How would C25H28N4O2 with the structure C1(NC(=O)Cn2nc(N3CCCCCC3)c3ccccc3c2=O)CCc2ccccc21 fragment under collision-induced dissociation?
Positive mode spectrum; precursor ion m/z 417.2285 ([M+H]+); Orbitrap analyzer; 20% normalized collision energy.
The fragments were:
117.0694 158 C9H9+
256.1445 148 C15H18N3O+
284.1397 999 C16H18N3O2+
301.1664 182 C16H21N4O2+
